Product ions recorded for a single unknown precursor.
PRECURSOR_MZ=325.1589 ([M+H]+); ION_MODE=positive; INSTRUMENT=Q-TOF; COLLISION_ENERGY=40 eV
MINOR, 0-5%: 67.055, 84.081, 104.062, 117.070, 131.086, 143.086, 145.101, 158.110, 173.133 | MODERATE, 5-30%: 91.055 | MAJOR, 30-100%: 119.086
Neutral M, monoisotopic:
324.1508
Any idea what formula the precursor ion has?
C16H25N2O3S+
Identify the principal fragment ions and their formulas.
119.086 C9H11+, 91.055 C7H7+
m/z 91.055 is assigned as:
C7H7+
Interpret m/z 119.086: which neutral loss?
C7H14N2O3S
Molecular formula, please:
C16H24N2O3S
Rings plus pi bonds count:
6
Structural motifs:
amide, sulfonamide, benzene ring
Molecular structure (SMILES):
CNS(=O)(=O)CC(=O)NCC1(c2ccc(C)c(C)c2)CCC1
